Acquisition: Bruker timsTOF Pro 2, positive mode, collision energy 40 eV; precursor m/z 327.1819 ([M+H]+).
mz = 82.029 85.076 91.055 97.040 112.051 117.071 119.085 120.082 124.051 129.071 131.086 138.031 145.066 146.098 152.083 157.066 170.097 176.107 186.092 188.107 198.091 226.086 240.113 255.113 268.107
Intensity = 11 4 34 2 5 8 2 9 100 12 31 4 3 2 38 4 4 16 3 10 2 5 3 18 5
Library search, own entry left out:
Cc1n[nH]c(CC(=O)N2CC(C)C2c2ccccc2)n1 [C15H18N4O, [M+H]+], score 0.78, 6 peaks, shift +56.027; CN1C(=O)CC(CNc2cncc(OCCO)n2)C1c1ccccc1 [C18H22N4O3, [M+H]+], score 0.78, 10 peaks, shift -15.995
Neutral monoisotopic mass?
326.1743
Give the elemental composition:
C18H22N4O2
What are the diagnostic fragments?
91.055 = benzyl/tropylium
What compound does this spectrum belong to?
4-{[(6-ethoxypyrimidin-4-yl)amino]methyl}-1-methyl-5-phenylpyrrolidin-2-one
Give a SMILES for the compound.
c1ccccc1C1C(CNc2cc(OCC)ncn2)CC(=O)N1C
